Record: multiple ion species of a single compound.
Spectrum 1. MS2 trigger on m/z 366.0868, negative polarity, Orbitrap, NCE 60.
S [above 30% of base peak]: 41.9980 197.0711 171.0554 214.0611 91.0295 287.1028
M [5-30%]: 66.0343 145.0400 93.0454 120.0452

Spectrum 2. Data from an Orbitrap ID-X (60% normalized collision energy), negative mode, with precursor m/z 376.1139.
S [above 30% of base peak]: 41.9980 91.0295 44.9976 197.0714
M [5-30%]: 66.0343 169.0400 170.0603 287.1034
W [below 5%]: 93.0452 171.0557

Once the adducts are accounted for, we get 331.1174 from 366.0868 as [M+Cl]-, 331.1157 from 376.1139 as [M+HCOO]-.
Question: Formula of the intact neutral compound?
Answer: C16H17N3O5
Question: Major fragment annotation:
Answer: from the [M+Cl]- precursor, 287.1028 C15H15N2O4-; 120.0452 C7H6NO-; 93.0454 C5H5N2-; 91.0295 C5H3N2-; 41.9980 CNO-
Question: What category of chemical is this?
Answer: Pyrimidine nucleosides / Pyrimidine 2-deoxyribonucleosides
Question: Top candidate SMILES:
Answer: c1cn(C2CC(O)C(CO)O2)c(=O)nc1NC(=O)c1ccccc1
Question: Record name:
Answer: N4-Benzoyl-2'-deoxycytidine
